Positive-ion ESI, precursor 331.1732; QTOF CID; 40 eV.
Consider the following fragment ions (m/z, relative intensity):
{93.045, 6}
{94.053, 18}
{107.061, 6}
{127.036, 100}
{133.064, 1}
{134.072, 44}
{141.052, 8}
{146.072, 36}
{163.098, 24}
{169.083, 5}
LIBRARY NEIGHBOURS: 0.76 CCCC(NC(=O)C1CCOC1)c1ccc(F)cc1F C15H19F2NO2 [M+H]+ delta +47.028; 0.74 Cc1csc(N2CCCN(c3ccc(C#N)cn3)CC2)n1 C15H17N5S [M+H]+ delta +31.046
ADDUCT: [M+H]+
CANDIDATE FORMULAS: C18H20F2N4 (+1.0 ppm), C14H28F2O4S (-5.2 ppm), C12H25ClF2N4O2 (+7.6 ppm); 45 CHNOPSFCl formulas within 10 ppm
FORMULA: C18H20F2N4
PRECURSOR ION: C18H21F2N4+
FRAGMENTS: 163.098 C8H11N4+; 146.072 C8H8N3+; 141.052 C8H7F2+; 134.072 C7H8N3+; 127.036 C7H5F2+
SMILES: CC(C)C(NCCc1nnc2ccccn12)c1ccc(F)c(F)c1
